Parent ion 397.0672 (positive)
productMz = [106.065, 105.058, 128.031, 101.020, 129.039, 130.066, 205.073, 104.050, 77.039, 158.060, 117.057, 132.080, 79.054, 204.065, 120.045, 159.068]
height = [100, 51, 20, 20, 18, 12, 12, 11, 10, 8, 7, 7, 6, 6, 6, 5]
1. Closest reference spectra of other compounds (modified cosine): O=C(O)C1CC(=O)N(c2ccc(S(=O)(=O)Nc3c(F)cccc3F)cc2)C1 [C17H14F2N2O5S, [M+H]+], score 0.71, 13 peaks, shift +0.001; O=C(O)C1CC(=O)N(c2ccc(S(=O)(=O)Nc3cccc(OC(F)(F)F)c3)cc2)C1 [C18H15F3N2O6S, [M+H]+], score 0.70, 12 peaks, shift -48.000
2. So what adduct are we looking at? [M+H]+
3. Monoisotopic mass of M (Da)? 396.0591
4. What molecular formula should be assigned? C17H14F2N2O5S
5. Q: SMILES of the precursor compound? O=C(O)C1CC(=O)N(c2ccc(S(=O)(=O)Nc3ccc(F)cc3F)cc2)C1
6. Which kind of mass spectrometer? Bruker timsTOF Pro 2
7. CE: 60 eV
8. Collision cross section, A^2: 190.8
